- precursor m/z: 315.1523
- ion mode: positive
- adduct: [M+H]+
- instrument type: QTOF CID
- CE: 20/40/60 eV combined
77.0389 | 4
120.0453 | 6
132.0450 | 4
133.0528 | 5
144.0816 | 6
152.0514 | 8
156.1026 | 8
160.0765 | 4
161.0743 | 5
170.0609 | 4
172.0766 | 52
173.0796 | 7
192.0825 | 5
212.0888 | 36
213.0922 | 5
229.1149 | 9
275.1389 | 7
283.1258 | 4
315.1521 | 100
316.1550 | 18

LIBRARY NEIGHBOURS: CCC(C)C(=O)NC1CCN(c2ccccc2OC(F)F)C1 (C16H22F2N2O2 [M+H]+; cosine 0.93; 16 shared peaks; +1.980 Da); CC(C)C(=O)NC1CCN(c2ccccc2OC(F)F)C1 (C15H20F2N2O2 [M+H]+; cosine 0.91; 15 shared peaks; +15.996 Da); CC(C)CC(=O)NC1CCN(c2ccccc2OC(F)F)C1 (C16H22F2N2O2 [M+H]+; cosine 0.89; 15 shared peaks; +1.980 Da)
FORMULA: C15H20F2N2O3
DIAGNOSTIC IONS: 77.0389 = phenyl
GROUPS: amide; methoxy; aniline nitrogen; benzene ring; pyrrolidine
SMILES: COCCC(=O)NC1CCN(c2ccccc2OC(F)F)C1
